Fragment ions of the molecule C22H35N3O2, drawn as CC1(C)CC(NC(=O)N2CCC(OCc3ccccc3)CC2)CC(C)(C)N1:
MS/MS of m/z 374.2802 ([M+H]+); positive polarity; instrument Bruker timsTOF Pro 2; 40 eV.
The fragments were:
81.070:9[C6H9+] 82.067:3[C5H8N+] 84.081:29[C5H10N+] 91.055:100[C7H7+] 95.086:3[C7H11+] 100.076:3[C5H10NO+] 110.061:10[C6H8NO+] 123.117:40[C9H15+] 127.087:2[C6H11N2O+] 128.071:4[C6H10NO2+] 140.143:4[C9H18N+] 174.128:75[C12H16N+] 183.150:47[C10H19N2O+] 192.139:36[C12H18NO+] 218.118:3[C13H16NO2+] 301.192:6[C18H25N2O2+]
Ion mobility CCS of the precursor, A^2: 199.7
